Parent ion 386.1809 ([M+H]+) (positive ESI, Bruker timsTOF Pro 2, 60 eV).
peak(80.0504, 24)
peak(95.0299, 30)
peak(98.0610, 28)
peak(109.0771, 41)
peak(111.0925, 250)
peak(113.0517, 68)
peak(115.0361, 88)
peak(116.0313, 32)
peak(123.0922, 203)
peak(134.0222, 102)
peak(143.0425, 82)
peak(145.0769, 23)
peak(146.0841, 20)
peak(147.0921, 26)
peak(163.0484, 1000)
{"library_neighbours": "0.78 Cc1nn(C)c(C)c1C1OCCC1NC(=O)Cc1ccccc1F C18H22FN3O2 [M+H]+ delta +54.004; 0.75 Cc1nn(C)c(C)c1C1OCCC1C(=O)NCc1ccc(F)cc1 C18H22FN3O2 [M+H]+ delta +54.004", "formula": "C17H22F3N5O2", "smiles": "C(F)(F)(F)c1cc(C)n(CC(=O)NC2CCOC2c2c(C)nn(C)c2C)n1"}
